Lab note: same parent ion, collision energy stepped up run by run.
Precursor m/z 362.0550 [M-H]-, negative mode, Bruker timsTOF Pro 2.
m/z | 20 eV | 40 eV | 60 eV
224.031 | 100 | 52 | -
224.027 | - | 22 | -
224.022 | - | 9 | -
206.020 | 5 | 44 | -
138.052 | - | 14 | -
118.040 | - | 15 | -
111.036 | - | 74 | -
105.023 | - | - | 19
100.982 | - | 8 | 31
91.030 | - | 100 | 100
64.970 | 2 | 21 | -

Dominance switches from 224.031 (C6H8F2N3O2S-) to 91.030 (C5H3N2-) across the collision energy range.
Formula	C14H16ClF2N3O2S
Name	2-(3-chlorophenyl)-N-{[4-(difluoromethyl)-1-methyl-1H-pyrazol-3-yl]methyl}ethane-1-sulfonamide
Smiles	Cn1cc(C(F)F)c(CNS(=O)(=O)CCc2cccc(Cl)c2)n1
